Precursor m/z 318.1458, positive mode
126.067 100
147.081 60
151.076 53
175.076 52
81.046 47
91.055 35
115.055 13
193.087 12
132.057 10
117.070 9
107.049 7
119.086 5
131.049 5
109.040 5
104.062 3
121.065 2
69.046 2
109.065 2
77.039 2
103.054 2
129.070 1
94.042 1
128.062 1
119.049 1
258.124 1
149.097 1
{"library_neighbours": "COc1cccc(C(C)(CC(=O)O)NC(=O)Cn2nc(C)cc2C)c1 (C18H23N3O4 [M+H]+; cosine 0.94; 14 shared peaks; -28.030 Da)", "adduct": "[M+H]+", "formula": "C16H19N3O4", "smiles": "COc1cccc(C(C)(CC(=O)O)NC(=O)Cn2cccn2)c1", "instrument": "Bruker timsTOF Pro 2", "collision_energy": "20/40/60 eV combined", "ccs": "175.1"}
